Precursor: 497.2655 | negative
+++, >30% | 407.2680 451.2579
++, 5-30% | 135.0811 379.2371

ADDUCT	[M+HCOO]-
NEUTRAL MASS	452.2675
FORMULA	C27H36N2O4
PRECURSOR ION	C28H37N2O6-
FRAGMENTS	135.0811 C9H11O-
NP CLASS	Terpenoids / Diterpenoids
SMILES	CCOc1cc(CC(=O)NC(CC(C)C)c2ccccc2N2CCCCC2)ccc1C(=O)O
NAME	Repaglinide
REPORTED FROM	Salvia regla
INSTRUMENT	Orbitrap ID-X
COLLISION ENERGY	20% (normalized)
